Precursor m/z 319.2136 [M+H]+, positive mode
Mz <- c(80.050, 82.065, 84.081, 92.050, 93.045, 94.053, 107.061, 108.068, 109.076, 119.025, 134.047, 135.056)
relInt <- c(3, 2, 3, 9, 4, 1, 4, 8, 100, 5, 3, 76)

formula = C17H26N4O2
smiles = Cc1cc(NC(=O)NC2CCN(C(=O)CC(C)C)CC2)ccn1
instrument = Bruker timsTOF Pro 2
collision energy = 60 eV
ccs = 182.7
